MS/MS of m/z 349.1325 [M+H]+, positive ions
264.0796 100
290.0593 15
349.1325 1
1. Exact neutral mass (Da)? 348.1256
2. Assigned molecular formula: C16H20N4O3S
3. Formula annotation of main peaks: 290.0593 C13H12N3O3S+, 264.0796 C12H14N3O2S+
4. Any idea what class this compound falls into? Pyridinesulfonamides
5. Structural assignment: Cc1cccc(Nc2ccncc2S(=O)(=O)NC(=O)NC(C)C)c1
6. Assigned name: Torasemide
7. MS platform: Orbitrap ID-X
8. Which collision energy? NCE 20
